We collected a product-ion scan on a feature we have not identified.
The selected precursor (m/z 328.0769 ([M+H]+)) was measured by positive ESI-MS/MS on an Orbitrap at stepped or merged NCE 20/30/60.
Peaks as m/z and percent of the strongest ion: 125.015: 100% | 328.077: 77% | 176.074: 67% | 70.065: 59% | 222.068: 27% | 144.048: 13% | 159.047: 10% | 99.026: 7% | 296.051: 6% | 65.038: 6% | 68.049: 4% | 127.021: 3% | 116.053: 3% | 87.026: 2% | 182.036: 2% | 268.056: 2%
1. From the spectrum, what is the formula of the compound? C15H18ClNO3S
2. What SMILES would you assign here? COC(=O)CSC1CCN(C(=O)Cc2ccccc2Cl)C1
